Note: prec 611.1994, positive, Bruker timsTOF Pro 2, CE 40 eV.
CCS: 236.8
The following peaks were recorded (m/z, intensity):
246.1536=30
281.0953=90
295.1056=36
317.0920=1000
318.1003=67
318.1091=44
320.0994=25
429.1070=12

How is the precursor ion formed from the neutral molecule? [2M+Na]+. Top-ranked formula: C14H18N2O3S. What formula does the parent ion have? C28H36N4NaO6S2+. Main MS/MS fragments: 281.0953 C13H17N2O3S+. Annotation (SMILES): O=C1CC(COC(=O)c2scnc2C2CCCC2)CN1.
